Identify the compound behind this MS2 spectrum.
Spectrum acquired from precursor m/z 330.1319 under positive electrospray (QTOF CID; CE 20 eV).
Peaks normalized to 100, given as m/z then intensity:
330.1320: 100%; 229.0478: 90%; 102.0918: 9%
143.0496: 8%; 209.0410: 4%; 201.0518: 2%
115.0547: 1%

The [M+H]+ assignment implies a neutral mass of 330.1319 - 1.0073 = 329.1246 Da.
formula_candidates=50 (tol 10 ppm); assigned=C16H18F3NO3; error=+2.3 ppm; rdbe=7
Interpretation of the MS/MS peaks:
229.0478 C11H8F3O2+, loss of C5H11NO
209.0410 C11H7F2O2+, loss of C5H12FNO
143.0496 C10H7O+, loss of C6H12F3NO2
102.0918 C5H12NO+, loss of C11H7F3O2
Explained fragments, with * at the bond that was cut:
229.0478 *C(=O)C1CC1c1ccccc1OC(F)(F)F
143.0496 *C(=O)C1CC1c1ccccc1*
102.0918 *NCC1CCOC1
Annotation: O=C(NCC1CCOC1)C1CC1c1ccccc1OC(F)(F)F, C16H18F3NO3
